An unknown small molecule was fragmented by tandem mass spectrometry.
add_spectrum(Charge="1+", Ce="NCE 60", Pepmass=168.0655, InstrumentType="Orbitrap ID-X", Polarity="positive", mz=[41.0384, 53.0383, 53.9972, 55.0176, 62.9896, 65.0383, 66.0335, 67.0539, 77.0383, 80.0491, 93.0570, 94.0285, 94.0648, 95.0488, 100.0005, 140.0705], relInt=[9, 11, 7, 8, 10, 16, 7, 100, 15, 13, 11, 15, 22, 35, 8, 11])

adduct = [M+H]+
formula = C8H9NO3
rdbe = 5
groups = carboxylic acid; pyridine
smiles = CCc1c[nH]c(=O)c(C(=O)O)c1
